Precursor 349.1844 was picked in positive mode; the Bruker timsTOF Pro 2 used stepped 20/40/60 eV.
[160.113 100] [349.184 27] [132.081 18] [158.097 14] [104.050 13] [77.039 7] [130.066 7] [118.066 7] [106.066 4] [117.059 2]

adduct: [M+H]+
neutral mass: 348.1762
candidate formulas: C13H28N6OS2 (+1.5 ppm), C18H22F2N4O (+2.7 ppm), C12H24N6O6 (+4.0 ppm), C14H28ClF3N2O2 (-5.8 ppm); 42 CHNOPSFCl formulas within 10 ppm
formula: C18H22F2N4O
smiles: CN(C(=O)c1ccnn1CC(F)F)C1CCCN(c2ccccc2)C1
